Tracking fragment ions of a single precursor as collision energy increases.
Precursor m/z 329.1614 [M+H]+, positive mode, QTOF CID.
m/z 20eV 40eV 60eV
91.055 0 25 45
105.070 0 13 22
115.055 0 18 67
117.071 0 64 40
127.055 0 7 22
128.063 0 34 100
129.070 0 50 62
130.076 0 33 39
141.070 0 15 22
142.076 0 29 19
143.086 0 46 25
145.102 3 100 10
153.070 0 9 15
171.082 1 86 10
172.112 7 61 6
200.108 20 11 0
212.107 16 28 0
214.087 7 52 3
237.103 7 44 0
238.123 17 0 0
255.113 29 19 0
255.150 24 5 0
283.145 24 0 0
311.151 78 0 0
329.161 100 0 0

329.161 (C17H21N4O3+) rules the low-energy spectrum, and 128.063 (C10H8+) rules the high-energy one.
{"formula": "C17H20N4O3", "smiles": "CCn1nncc1C(=O)NCC1CCCc2ccc(C(=O)O)cc21"}
